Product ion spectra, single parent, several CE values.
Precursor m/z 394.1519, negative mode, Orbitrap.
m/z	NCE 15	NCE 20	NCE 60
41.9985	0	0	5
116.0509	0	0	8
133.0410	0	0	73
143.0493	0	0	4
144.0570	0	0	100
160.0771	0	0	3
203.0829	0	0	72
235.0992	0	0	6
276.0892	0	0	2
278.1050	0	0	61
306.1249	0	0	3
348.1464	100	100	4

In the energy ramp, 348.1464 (C19H18N5O2-) starts as the base peak and 144.0570 (C8H6N3-) ends as it.
1. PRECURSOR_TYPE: [M+HCOO]-
2. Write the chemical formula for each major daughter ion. 348.1464 C19H18N5O2-; 278.1050 C15H12N5O-; 203.0829 C11H11N2O2-; 144.0570 C8H6N3-; 133.0410 C7H5N2O-
3. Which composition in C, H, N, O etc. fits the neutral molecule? C19H19N5O2
4. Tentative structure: CC(C)C(=O)Nc1cccc(NC(=O)c2cccc(-c3ncn[nH]3)c2)c1
